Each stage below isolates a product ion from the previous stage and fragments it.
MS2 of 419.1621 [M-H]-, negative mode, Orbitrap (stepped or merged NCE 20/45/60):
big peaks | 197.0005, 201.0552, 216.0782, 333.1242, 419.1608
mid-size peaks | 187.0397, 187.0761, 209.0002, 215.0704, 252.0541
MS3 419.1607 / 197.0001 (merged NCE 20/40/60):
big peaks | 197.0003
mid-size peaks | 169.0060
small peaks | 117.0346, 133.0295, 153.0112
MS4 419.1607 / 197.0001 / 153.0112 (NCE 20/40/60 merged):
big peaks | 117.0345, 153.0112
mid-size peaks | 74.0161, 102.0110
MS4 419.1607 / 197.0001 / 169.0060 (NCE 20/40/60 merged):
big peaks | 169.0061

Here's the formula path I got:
C23H28ClO5-, minus C14H22O2 gives C9H6ClO3-, minus CO2 gives C8H6ClO-
C23H28ClO5-, minus C14H22O2 gives C9H6ClO3-, minus CO gives C8H6ClO2-
- Composition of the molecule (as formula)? C23H29ClO5
- Identify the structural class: Lipids and lipid-like molecules > Prenol lipids > Terpene glycosides
- Compound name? Ascofuranone
- Propose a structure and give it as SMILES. c1(O)c(C=O)c(C)c(Cl)c(O)c1CC=C(C)CCC=C(C)C1CC(=O)C(C)(C)O1
- Natural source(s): Septoria viciae, Ascochyta viciae, Acremonium egyptiacum
